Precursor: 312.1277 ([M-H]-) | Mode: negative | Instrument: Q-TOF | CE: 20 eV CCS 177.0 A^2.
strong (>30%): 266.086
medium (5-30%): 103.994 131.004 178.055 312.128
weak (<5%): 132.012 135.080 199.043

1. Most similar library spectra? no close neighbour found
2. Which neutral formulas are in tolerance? C15H23NO4S (+0.6 ppm), C14H21FN3O2P (-1.8 ppm), C12H24FNO5S (-3.0 ppm), C11H22F2N3O3P (-5.5 ppm), C14H26Cl2FNO (-8.2 ppm); 32 CHNOPSFCl formulas within 10 ppm
3. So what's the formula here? C15H23NO4S
4. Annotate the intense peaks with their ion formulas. 266.086 C13H16NO3S-, 178.055 C6H12NO3S-, 131.004 C4H5NO2S-, 103.994 C3H4O2S-
5. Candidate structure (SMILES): CCOC1CC(NS(=O)(=O)Cc2ccccc2COC)C1
6. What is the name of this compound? 1-[2-(methoxymethyl)phenyl]-N-[(1s,3s)-3-ethoxycyclobutyl]methanesulfonamide
